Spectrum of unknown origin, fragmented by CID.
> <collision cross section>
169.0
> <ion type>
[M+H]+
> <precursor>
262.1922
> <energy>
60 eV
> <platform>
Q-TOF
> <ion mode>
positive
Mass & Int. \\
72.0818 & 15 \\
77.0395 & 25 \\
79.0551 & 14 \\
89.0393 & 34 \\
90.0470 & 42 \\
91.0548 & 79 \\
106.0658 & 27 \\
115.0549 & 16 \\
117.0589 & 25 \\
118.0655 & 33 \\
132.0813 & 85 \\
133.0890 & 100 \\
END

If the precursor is [M+H]+, then M = 262.1922 - 1.0073 = 261.1849 Da.
Against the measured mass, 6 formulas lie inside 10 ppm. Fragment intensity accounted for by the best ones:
C12H24FN3O2 -1.3 ppm, 22%
C15H23N3O +3.1 ppm, 100%
C8H20FN9 +9.0 ppm, 55%
Fragment-based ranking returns C15H23N3O; error = +3.1 ppm, RDBE = 6.
Fragment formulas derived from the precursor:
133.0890 C9H11N+, loss of C6H13N2O
132.0813 C9H10N+, loss of C6H14N2O
91.0548 C7H7+, loss of C8H17N3O; benzyl/tropylium
90.0470 C7H6+, loss of C8H18N3O
89.0393 C7H5+, loss of C8H19N3O
These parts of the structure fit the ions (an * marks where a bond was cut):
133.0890 *c1cccc(NC(C)C)c1
132.0813 *c1cccc(NC(C)C)c1
91.0548 *Cc1cccc(*)c1
90.0470 *Cc1cccc(*)c1
We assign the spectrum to N-({3-[(propan-2-yl)amino]phenyl}methyl)pyrrolidine-1-carboxamide, formula C15H23N3O, SMILES CC(C)Nc1cccc(CNC(=O)N2CCCC2)c1.
